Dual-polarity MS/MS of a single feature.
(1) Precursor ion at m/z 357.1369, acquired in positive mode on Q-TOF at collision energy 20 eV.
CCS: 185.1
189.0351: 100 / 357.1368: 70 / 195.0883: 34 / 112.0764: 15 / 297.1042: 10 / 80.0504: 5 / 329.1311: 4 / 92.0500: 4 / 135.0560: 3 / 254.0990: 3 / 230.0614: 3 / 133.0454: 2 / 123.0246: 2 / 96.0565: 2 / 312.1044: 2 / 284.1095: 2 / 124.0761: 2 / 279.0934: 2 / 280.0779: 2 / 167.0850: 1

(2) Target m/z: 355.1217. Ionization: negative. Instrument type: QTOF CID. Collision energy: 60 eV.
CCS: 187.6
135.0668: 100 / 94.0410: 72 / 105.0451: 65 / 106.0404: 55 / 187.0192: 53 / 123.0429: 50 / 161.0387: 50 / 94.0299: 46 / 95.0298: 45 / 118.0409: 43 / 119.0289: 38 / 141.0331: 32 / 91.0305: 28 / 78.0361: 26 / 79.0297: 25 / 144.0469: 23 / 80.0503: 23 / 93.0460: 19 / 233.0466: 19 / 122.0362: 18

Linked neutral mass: 356.1296 from 357.1369 as [M+H]+; 356.1290 from 355.1217 as [M-H]-
formula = C18H17FN4O3
fragments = from the [M-H]- precursor, 106.0404 C5H4N3-; 105.0451 C6H5N2-; 95.0298 C6H4F-; 94.0410 C4H4N3-; 94.0299 C5H4NO-
smiles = COC1CN(C(=O)c2ccc(-c3ccccc3F)o2)CC1c1c[nH]nn1
name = 4-[(3S,4S)-1-[5-(2-fluorophenyl)furan-2-carbonyl]-4-methoxypyrrolidin-3-yl]-1H-1,2,3-triazole
